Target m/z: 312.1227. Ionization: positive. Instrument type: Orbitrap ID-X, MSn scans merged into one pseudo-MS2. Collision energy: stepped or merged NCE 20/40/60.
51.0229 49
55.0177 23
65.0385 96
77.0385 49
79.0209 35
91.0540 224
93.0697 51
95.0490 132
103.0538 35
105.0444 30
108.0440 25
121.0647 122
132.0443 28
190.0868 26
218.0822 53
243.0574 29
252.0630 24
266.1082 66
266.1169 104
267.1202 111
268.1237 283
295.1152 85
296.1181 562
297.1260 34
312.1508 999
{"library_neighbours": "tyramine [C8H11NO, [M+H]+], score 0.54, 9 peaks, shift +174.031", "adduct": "[M+H-H2O]+", "formula": "C18H19NO5", "fragments": "266.1169 C17H16NO2+, 121.0647 C8H9O+, 103.0538 C8H7+, 95.0490 C6H7O+, 93.0697 C7H9+, 91.0540 C7H7+, 77.0385 C6H5+, 65.0385 C5H5+", "smiles": "C(COc1ccccc1)Oc1ccc(NC(=O)CCC(=O)O)cc1", "name": "4-oxo-4-[4-(2-phenoxyethoxy)anilino]butanoic acid"}
